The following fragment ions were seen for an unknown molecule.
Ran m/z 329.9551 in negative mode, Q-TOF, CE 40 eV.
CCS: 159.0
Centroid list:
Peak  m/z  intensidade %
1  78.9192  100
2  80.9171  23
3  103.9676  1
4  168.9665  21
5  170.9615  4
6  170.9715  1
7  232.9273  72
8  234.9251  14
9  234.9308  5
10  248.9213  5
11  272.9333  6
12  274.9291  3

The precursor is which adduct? [M-H]-
Q: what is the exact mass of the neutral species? 330.9626
Give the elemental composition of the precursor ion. C10H9BrN3O3S-
Exercise: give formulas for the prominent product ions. 234.9308 C6H6BrNO2S-; 232.9273 C7H6BrO2S-; 168.9665 C7H6Br-; 78.9192 Br-
Suggest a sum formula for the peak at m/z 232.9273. C7H6BrO2S-
From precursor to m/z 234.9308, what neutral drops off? C4H3N2O
Structurally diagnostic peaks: 78.9192 = bromide
Formula: C10H10BrN3O3S
Count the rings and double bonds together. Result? 7
Present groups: aniline nitrogen, sulfonamide, benzene ring, aryl bromide
Structure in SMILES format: c1cc(C)c(S(=O)(=O)Nc2nonc2C)cc1Br
Can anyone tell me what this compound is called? 5-bromo-2-methyl-N-(4-methyl-1,2,5-oxadiazol-3-yl)benzene-1-sulfonamide
